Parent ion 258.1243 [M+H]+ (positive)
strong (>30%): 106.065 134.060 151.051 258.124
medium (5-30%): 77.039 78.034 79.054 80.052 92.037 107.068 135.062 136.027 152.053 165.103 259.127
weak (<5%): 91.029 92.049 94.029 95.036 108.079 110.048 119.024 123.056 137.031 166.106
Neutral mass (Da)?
257.1164
Possible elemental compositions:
C7H15N9S (-0.3 ppm), C14H15N3O2 (+2.3 ppm), C9H16ClN7 (+5.6 ppm), C7H12FN9O (+8.3 ppm); 16 CHNOPSFCl formulas within 10 ppm
What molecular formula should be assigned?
C14H15N3O2
Degrees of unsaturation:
9
Which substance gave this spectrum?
1-cyclopropyl-N-(2-methoxypyridin-3-yl)-1H-pyrrole-2-carboxamide
Compound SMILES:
COc1ncccc1NC(=O)c1cccn1C1CC1
Which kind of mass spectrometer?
Bruker timsTOF Pro 2
Which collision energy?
20/40/60 eV combined
CCS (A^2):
162.8
